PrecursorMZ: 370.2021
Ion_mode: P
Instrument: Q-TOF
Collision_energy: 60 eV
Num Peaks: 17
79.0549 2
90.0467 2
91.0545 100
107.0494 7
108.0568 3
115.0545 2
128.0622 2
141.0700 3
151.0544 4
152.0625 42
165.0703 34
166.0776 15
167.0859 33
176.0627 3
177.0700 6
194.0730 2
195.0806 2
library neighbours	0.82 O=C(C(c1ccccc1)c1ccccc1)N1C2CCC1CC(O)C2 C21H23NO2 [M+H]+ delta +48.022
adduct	[M+H]+
formula	C22H27NO4
fragments	165.0703 C13H9+; 152.0625 C12H8+; 91.0545 C7H7+
diagnostic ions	107.0494 = hydroxybenzyl, 91.0545 = benzyl/tropylium
smiles	COc1ccc(CN2CCOC3(CCOC3)C2)cc1OCc1ccccc1
